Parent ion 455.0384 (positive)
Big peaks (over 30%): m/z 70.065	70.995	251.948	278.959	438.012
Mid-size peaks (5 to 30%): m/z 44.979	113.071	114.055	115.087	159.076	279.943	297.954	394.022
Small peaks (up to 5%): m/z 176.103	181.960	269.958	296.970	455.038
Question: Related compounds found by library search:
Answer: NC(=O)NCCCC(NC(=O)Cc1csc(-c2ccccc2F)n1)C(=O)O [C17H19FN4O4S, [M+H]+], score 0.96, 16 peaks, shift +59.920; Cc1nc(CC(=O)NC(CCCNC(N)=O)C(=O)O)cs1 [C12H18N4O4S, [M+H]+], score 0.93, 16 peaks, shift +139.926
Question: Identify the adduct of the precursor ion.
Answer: [M+H]+
Question: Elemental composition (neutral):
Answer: C17H19BrN4O4S
Question: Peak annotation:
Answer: 438.012 C17H17BrN3O4S+; 278.959 C11H8BrN2S+; 251.948 C10H7BrNS+; 114.055 C5H8NO2+; 70.065 C4H8N+
Question: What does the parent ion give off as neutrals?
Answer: H3N (ammonia) to 438.012
Question: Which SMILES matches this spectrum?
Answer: NC(=O)NCCCC(NC(=O)Cc1csc(-c2cccc(Br)c2)n1)C(=O)O
Question: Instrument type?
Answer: Orbitrap ID-X, MSn scans merged into one pseudo-MS2
Question: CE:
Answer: merged NCE 20/30/40/60
